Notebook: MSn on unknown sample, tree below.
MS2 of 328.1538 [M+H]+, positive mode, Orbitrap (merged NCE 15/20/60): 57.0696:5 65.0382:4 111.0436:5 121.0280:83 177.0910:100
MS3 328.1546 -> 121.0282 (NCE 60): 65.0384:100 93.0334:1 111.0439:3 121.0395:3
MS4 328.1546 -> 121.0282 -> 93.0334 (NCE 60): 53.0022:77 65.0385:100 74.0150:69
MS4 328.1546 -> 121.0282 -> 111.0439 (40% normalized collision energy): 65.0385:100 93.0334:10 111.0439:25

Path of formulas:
C19H22NO4+ -(C12H17NO2)-> C7H5O2+ -(CO)-> C6H5O+
Question: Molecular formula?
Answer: C19H21NO4
Question: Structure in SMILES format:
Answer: COC(=O)c1ccccc1NC(=O)c1ccc(OCC(C)C)cc1
